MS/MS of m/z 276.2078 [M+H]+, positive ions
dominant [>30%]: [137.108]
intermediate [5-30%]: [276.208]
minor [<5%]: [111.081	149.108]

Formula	C16H25N3O
Groups	amide; imidazole
Smiles	C(C(=O)N1CC(C)(C)C1c1nccn1C)C1CCCC1
Instrument	Bruker timsTOF Pro 2
Collision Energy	20 eV
Ccs	168.4
